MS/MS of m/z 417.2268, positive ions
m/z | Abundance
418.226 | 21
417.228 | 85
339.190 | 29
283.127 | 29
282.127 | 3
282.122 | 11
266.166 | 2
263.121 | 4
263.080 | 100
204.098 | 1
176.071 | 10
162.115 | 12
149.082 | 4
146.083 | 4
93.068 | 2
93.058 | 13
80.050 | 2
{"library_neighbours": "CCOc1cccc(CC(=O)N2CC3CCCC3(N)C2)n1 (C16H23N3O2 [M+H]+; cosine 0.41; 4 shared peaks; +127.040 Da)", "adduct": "[M+Na]+", "neutral_mass": "394.2369", "candidate_formulas": "C23H30N4O2 (+1.8 ppm), C13H31FN10OS (-2.9 ppm), C20H36F2O3S (+5.7 ppm), C21H40Cl2O2 (-7.5 ppm); 45 CHNOPSFCl formulas within 10 ppm", "formula": "C23H30N4O2", "rdbe": "11", "groups": "tertiary amine; urea; benzene ring; pyridine; piperidine; pyrrolidine", "smiles": "CN1CCCC2(CCN(C(=O)NCc3ccc(Cn4ccccc4=O)cc3)C2)C1", "instrument": "Bruker timsTOF Pro 2", "collision_energy": "40 eV", "ccs": "198.7"}
